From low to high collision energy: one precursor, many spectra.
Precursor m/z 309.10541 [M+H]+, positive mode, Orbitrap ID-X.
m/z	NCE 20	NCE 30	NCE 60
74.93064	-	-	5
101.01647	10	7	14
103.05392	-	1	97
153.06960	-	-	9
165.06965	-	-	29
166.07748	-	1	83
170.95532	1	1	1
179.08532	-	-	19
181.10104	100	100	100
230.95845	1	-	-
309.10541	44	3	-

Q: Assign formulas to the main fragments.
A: 181.10104 C14H13+; 179.08532 C14H11+; 166.07748 C13H10+; 165.06965 C13H9+; 103.05392 C8H7+; 101.01647 C3H5N2S+
Q: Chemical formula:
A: C18H16N2OS
Q: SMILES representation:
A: c1(NC(=O)C(C)(c2ccccc2)c2ccccc2)nccs1
